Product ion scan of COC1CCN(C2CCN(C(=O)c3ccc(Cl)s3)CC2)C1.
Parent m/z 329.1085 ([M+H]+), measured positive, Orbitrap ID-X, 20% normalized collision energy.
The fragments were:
S (> 30 %) | 329.1083 [C15H22ClN2O2S+]
M (5–30 %) | 228.0242 [C10H11ClNOS+]
W (≤ 5 %) | 144.9509 [C5H2ClOS+]	114.0908 [C6H12NO+]	110.0960 [C7H12N+]
